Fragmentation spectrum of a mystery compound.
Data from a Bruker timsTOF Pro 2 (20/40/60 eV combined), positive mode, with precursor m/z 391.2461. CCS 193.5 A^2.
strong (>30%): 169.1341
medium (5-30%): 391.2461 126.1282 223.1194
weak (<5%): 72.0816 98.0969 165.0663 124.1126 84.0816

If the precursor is [M+H]+, then M = 391.2461 - 1.0073 = 390.2388 Da.
Mass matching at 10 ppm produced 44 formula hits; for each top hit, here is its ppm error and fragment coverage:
C19H30N6O3 +2.3 ppm, 100%
C14H31ClN10O +4.5 ppm, 100%
C13H31N10O2P +4.9 ppm, 100%
Coverage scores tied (C19H30N6O3, C14H31ClN10O); formula set to C19H30N6O3 (+2.3 ppm, RDBE 8).
Sub-formulas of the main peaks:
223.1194 C10H15N4O2+, loss of C9H16N2O
169.1341 C9H17N2O+, loss of C10H14N4O2
126.1282 C8H16N+, loss of C11H15N5O3
Fragment-to-structure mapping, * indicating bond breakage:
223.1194 *N1CC(N2CC(c3nc(C)no3)CC2=O)C1
169.1341 *C(=O)NCC1CCN(CC)CC1
126.1282 *CC1CCN(CC)CC1
This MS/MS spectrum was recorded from C1(CNC(=O)N2CC(N3CC(c4nc(C)no4)CC3=O)C2)CCN(CC)CC1, which has the formula C19H30N6O3.
Note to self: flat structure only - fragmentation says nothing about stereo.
